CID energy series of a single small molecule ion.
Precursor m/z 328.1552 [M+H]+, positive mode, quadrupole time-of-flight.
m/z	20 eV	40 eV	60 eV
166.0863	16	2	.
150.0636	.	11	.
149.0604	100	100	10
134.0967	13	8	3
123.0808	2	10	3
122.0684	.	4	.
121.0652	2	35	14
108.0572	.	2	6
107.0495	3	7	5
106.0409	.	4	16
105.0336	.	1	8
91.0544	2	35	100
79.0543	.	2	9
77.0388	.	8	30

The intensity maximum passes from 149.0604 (C9H9O2+) at low energy to 91.0544 (C7H7+) at high energy.
Q: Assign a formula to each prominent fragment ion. 166.0863 C9H12NO2+; 149.0604 C9H9O2+; 134.0967 C9H12N+; 123.0808 C8H11O+; 121.0652 C8H9O+; 106.0409 C7H6O+; 91.0544 C7H7+; 77.0388 C6H5+. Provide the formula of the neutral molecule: C19H21NO4. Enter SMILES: CCC(NC(=O)c1ccc(C)c(OC)c1)(C(=O)O)c1ccccc1. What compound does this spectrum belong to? 2-[(3-methoxy-4-methylphenyl)formamido]-2-phenylbutanoic acid.
